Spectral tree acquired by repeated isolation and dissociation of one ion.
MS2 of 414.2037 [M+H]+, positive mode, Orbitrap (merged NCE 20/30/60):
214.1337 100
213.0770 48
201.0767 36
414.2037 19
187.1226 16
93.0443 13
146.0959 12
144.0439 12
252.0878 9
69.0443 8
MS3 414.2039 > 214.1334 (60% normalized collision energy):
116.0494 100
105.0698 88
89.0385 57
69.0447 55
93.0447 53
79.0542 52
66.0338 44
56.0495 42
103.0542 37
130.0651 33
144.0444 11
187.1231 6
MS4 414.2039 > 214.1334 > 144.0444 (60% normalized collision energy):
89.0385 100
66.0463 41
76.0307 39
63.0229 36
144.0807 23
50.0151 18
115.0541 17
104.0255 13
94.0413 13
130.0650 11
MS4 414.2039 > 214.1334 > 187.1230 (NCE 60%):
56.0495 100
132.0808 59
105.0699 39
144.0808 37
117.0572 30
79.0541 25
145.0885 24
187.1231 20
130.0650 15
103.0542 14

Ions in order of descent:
C23H24N7O+ -(C10H8N4O)-> C13H16N3+ -(CHN)-> C12H15N2+
Which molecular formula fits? C23H23N7O
Can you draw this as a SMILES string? Cc1ccc(C)c(-n2ncc(NCc3nnc4n(C)c(=O)c5ccccc5n34)c2C)c1
